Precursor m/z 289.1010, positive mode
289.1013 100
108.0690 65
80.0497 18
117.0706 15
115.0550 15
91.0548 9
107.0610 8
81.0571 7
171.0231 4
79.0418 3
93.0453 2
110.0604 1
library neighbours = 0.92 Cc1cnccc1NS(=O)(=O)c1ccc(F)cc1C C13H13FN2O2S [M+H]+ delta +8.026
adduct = [M+H]+
formula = C15H16N2O2S
fragments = 117.0706 C9H9+, 108.0690 C6H8N2+, 80.0497 C5H6N+
smiles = Cc1cnccc1NS(=O)(=O)c1ccc2c(c1)CCC2
instrument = Bruker timsTOF Pro 2
collision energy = stepped 20/40/60 eV
ccs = 170.3
